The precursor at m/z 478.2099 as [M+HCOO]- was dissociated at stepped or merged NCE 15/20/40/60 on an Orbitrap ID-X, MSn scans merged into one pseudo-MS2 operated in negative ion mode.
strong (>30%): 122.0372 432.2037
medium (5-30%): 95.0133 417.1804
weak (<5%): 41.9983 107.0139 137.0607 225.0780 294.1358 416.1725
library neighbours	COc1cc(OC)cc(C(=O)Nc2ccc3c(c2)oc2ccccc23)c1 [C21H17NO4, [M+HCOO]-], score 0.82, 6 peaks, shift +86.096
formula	C24H27N5O3
precursor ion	C25H28N5O5-
diagnostic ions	41.9983 = cyanate
smiles	COc1cc(OC)cc(C(=O)Nc2ccc(-c3ccc(N4CCN(C)CC4)nn3)cc2)c1
